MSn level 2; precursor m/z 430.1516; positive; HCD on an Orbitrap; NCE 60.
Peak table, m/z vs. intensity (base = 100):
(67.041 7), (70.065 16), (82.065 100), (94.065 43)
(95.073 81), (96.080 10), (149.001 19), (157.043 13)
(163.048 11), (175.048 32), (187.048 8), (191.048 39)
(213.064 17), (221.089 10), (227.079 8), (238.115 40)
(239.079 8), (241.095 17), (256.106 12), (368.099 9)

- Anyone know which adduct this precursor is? [M+H]+
- Formula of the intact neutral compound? C18H22F3N5O2S
- Any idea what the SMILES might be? n1cn(C(C)C)cc1S(=O)(=O)N1CCC2CN(c3ccc(C(F)(F)F)cn3)CC21
